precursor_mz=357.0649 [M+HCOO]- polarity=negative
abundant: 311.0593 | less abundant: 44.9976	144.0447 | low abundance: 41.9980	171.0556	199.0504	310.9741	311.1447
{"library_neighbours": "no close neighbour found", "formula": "C17H13ClN2O2", "fragments": "311.0593 C17H12ClN2O2-", "neutral_losses": "CH2O2 (formic acid from the adduct) to 311.0593", "smiles": "O=C(NCc1cncc(-c2ccco2)c1)c1cccc(Cl)c1", "instrument": "Orbitrap ID-X", "collision_energy": "stepped or merged NCE 15/20/60"}
